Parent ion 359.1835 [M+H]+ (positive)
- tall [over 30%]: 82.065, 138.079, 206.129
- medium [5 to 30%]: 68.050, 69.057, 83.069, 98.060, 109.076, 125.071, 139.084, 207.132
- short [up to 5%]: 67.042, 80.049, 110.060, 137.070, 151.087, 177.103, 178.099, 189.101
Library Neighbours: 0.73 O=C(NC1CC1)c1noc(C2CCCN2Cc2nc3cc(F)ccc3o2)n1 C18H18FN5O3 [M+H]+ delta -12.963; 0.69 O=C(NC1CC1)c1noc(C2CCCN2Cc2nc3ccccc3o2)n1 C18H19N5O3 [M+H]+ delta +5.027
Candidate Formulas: C12H25F3N6OS (-0.1 ppm), C17H22N6O3 (+2.5 ppm), C14H26ClF3N4O (+4.2 ppm), C17H25ClF2N4 (+7.4 ppm), C10H27N6O6P (+9.1 ppm); 62 CHNOPSFCl formulas within 10 ppm
Formula: C17H22N6O3
Fragments: 206.129 C11H16N3O+; 109.076 C6H9N2+; 82.065 C5H8N+
Groups: amide, tertiary amine, pyrrolidine, pyrimidine
Smiles: CCc1cc(O)nc(CN2CCCC2c2nc(C(=O)NC3CC3)no2)n1
Instrument: Bruker timsTOF Pro 2
Collision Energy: 60 eV
Ccs: 185.5
